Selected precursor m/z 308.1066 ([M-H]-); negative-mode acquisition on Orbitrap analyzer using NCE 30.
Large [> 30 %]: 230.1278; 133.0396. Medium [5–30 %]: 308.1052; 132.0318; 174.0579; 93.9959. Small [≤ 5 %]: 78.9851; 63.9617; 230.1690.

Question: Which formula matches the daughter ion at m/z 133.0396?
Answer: C7H5N2O-
Question: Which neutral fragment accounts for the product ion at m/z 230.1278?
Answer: CH2O2S
Question: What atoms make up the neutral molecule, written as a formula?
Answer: C14H19N3O3S
Question: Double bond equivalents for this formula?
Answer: 7
Question: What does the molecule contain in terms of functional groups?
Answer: sulfonamide, benzene ring, piperidine
Question: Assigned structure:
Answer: CS(=O)(=O)N1CCC(CNc2nc3ccccc3o2)CC1
